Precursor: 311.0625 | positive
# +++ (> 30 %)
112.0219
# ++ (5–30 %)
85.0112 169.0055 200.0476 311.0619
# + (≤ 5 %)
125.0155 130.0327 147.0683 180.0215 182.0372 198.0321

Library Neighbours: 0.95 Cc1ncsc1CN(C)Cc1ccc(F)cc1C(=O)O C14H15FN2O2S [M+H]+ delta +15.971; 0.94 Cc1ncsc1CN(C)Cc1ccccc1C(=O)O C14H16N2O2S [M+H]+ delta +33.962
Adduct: [M+H]+
Candidate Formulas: C14H15ClN2O2S (+3.1 ppm), C12H11F5N2S (-3.5 ppm), C10H15ClN2O7 (-5.0 ppm), C13H4F2N8 (+8.1 ppm); 84 CHNOPSFCl formulas within 10 ppm
Formula: C14H15ClN2O2S
Smiles: Cc1ncsc1CN(C)Cc1c(Cl)cccc1C(=O)O
Instrument: Bruker timsTOF Pro 2
Collision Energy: 20/40/60 eV combined
Ccs: 164.6
